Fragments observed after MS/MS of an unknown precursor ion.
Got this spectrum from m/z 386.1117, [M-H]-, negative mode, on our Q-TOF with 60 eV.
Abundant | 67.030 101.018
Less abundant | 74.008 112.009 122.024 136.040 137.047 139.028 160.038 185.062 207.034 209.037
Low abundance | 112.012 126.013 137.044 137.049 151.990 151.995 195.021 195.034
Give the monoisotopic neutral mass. 387.1188
Precursor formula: C18H20N5OS2-
Top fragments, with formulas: 185.062 C7H11N3OS-; 151.990 C5H2N3OS-; 126.013 C4H4N3S-; 112.009 C4H4N2S-; 101.018 C3H5N2S-; 67.030 C3H3N2-
What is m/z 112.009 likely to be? C4H4N2S-
How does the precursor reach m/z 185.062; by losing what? C11H9N2S
Which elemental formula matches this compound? C18H21N5OS2
What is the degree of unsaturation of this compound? 11
Moieties: urea, benzene ring, thiazole
What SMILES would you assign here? Cc1cccc(Cc2sc(NC(=O)N(C)Cc3nnc(C)s3)nc2C)c1
